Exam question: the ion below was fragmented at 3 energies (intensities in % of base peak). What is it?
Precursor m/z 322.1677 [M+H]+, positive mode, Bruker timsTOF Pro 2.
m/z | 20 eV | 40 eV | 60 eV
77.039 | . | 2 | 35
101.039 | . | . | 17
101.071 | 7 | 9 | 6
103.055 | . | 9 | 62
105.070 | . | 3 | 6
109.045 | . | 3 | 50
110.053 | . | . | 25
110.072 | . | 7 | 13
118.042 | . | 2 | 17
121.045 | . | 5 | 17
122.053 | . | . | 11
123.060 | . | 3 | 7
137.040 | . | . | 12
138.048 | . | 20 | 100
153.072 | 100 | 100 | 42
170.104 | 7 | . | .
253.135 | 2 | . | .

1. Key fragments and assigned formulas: 153.072 C9H10FO+, 137.040 C8H6FO+, 122.053 C8H7F+, 121.045 C8H6F+, 110.053 C7H7F+, 109.045 C7H6F+, 101.039 C8H5+, 77.039 C6H5+
2. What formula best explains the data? C15H20FN5O2
3. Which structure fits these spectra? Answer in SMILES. C(CCn1cncn1)NC(=O)NC(C)c1ccc(OC)c(F)c1
